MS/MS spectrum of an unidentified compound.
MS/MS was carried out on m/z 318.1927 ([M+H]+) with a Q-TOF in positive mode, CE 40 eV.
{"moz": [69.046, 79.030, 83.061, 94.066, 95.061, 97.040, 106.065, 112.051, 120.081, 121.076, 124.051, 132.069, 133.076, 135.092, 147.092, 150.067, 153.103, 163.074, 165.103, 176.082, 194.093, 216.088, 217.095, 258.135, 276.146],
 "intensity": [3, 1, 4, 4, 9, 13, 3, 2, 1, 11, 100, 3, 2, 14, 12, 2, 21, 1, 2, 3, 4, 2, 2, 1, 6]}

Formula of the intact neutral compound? C16H23N5O2. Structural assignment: CC(C)Oc1nccnc1N1CC(CO)C(c2cnn(C)c2)C1.
